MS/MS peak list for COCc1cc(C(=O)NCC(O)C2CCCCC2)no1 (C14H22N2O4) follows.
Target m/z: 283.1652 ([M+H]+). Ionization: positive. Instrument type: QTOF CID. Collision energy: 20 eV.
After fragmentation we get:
67.0551	6
81.0457	2
109.1015	53
111.0554	3
112.0389	3
126.0553	24
140.0343	27
140.0727	4
157.0619	100
169.0622	78
183.0762	21
265.1530	57
266.1638	4
283.1697	2
CCS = 169.2
